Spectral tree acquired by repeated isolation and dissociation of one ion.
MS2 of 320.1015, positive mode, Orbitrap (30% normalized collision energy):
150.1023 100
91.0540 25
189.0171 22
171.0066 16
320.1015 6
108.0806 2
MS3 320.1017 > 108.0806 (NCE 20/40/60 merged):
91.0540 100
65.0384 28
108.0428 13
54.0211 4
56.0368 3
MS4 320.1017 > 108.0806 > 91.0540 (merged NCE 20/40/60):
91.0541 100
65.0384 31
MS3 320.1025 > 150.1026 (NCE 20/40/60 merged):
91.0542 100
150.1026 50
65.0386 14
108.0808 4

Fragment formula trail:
C13H15ClN7O+ -(C5H3ClN4O)-> C8H12N3+
{"adduct": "[M+H]+", "formula": "C13H14ClN7O", "name": "Benzamil", "smiles": "NC(=NCc1ccccc1)NC(=O)c1nc(Cl)c(N)nc1N"}
